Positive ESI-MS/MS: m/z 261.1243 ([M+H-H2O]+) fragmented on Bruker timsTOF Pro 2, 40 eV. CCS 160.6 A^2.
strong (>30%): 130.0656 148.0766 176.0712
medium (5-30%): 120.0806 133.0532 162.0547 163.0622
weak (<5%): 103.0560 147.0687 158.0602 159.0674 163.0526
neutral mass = 278.1267
precursor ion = C14H17N2O3+
fragments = 176.0712 C10H10NO2+; 148.0766 C9H10NO+; 130.0656 C9H8N+
formula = C14H18N2O4
rdbe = 7
groups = amide; phenol; tertiary amine
smiles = O=C(CN(Cc1cc(=O)c(O)co1)C1CC1)NC1CC1
name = N-cyclopropyl-2-{cyclopropyl[(5-hydroxy-4-oxo-4H-pyran-2-yl)methyl]amino}acetamide
